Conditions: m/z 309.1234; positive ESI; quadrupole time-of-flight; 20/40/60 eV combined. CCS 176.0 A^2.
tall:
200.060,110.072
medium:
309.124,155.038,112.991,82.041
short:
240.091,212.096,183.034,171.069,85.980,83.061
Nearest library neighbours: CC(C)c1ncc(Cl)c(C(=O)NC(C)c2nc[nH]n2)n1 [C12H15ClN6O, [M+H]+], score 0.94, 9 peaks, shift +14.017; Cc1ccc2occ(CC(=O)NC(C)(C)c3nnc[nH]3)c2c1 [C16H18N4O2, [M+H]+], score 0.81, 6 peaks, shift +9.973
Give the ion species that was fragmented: [M+H]+
Candidate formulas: C13H17ClN6O (+2.9 ppm), C7H19ClF2N6O3 (-4.5 ppm), C12H21ClN2O5 (+7.2 ppm), C10H17FN4O6 (+9.4 ppm); 44 CHNOPSFCl formulas within 10 ppm
Which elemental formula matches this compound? C13H17ClN6O
Proposed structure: CC(C)c1ncc(Cl)c(C(=O)NC(C)(C)c2nnc[nH]2)n1
